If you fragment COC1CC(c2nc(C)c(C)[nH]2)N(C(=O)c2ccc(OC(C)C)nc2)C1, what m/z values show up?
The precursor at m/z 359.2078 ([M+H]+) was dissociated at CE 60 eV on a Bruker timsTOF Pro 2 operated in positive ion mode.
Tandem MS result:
strong (>30%): 122.0242 [C6H4NO2+] 147.0924 [C9H11N2+]
medium (5-30%): 94.0293 [C5H4NO+] 131.0611 [C8H7N2+] 132.0689 [C8H8N2+]
weak (<5%): 97.0765 [C5H9N2+] 123.0919 [C7H11N2+] 135.0927 [C8H11N2+] 145.0763 [C9H9N2+] 146.0845 [C9H10N2+] 151.0871 [C8H11N2O+]
